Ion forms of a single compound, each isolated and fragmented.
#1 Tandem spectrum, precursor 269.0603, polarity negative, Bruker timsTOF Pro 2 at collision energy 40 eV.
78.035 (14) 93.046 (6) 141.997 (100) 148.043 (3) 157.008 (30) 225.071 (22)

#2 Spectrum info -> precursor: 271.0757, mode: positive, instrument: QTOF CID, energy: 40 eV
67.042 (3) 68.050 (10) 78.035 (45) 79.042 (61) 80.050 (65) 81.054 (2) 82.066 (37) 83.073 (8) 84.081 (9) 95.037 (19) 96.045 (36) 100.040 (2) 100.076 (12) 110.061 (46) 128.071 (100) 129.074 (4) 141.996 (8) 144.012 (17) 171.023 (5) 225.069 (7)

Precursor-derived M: 270.0676 from 269.0603 as [M-H]-; 270.0684 from 271.0757 as [M+H]+.
{"formula": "C11H14N2O4S", "fragments": "from the [M+H]+ precursor, 128.071 C6H10NO2+; 110.061 C6H8NO+; 80.050 C5H6N+; 79.042 C5H5N+; 78.035 C5H4N+", "name": "1-(pyridine-3-sulfonyl)piperidine-3-carboxylic acid", "smiles": "C1CCC(C(=O)O)CN1S(=O)(=O)c1cccnc1"}
